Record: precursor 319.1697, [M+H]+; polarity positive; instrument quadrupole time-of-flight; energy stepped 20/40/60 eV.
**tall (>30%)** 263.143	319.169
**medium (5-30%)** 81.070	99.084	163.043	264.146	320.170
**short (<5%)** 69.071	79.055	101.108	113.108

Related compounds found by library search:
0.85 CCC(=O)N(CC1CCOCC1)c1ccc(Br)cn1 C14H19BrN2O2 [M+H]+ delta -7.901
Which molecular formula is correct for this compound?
C14H26N2O4S
Determine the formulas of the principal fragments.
263.143 C11H23N2O3S+; 163.043 C6H11O3S+; 101.108 C5H13N2+; 81.070 C6H9+
Top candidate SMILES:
CCC(=O)N1CCCN(S(=O)(=O)CC2CCOCC2)CC1
